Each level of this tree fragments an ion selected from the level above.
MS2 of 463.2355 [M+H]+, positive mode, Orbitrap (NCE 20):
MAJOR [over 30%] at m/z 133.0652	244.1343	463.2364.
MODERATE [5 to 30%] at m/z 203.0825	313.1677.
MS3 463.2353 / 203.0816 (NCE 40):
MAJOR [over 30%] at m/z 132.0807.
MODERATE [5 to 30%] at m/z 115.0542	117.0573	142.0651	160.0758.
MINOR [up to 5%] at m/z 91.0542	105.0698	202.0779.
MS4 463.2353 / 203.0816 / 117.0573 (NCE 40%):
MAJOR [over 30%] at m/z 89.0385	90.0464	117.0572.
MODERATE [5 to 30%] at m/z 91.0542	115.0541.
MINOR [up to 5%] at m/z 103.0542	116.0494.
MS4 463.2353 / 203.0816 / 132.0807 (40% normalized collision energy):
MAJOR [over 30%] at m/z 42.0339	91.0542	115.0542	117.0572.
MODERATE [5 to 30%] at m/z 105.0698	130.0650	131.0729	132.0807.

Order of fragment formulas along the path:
C26H31N4O4+, minus C15H20N2O2 gives C11H11N2O2+, minus C3H4NO2 gives C8H7N+
C26H31N4O4+, minus C15H20N2O2 gives C11H11N2O2+, minus C2HNO2 gives C9H10N+
{"formula": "C26H30N4O4", "smiles": "Cc1cc(C)cc(C(=O)N2CCCC(C(=O)NCc3cccc(C4(C)NC(=O)NC4=O)c3)C2)c1"}
